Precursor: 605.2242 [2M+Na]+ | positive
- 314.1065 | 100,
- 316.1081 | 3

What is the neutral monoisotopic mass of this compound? 291.1183
Molecular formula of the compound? C15H15F2N3O
MS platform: Bruker timsTOF Pro 2
Collision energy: 20 eV
CCS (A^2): 243.4
